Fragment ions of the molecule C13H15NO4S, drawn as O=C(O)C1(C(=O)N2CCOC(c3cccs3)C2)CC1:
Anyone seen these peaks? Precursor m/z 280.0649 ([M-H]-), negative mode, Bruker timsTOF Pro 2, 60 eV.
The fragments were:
(82.995,0.68) C4H3S-
(85.029,1.00) C4H5O2-
(93.034,0.04) C6H5O-
(94.995,0.04) C5H3S-
(96.003,0.35) C5H4S-
(97.011,0.29) C5H5S-
(106.066,0.04) C7H8N-
(106.995,0.10) C6H3S-
(108.043,0.03)
(122.007,0.05) C6H4NS-
(123.999,0.06) C6H4OS-
(125.006,0.29) C6H5OS-
(126.052,0.04) C7H10S-
(126.056,0.13) C6H8NO2-
(158.063,0.05)
